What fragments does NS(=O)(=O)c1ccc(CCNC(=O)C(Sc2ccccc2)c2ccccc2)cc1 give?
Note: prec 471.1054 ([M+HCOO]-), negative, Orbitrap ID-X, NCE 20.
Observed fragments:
225.032, int 100 / 425.098, int 33 / 242.063, int 21 / 182.027, int 18 / 199.057, int 10
